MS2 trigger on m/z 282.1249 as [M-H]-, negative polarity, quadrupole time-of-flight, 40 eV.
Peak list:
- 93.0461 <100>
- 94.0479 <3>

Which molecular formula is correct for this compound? C16H17N3O2
Elemental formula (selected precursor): C16H16N3O2-
Product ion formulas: 93.0461 C5H5N2-
What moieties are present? urea, benzene ring, pyridine
Give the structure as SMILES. O=C(Nc1cccnc1)NC1CCOC1c1ccccc1
